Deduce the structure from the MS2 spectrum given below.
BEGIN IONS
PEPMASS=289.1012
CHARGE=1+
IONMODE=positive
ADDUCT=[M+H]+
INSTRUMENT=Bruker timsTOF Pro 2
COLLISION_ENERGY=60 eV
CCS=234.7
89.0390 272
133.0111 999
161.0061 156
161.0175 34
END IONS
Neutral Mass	288.0932
Formula	C15H16N2O2S
Rdbe	9
Groups	amide; benzene ring; piperidine; thiophene
Smiles	C(=O)(c1ccc2sccc2c1)N1CCCC(C(N)=O)C1
